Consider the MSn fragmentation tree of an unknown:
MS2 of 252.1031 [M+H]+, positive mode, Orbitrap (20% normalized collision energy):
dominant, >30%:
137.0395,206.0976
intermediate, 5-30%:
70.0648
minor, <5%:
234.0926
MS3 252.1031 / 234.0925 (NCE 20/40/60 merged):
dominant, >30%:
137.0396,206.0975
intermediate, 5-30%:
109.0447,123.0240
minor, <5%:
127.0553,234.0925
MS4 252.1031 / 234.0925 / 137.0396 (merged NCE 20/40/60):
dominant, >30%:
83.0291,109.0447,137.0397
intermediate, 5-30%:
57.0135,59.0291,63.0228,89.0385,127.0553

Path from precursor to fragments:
C13H15FNO3+, minus H2O gives C13H13FNO2+, minus C5H7NO gives C8H6FO+
What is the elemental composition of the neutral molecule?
C13H14FNO3
In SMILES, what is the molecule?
Cc1cc(F)cc(C(=O)NC2(C(=O)O)CCC2)c1
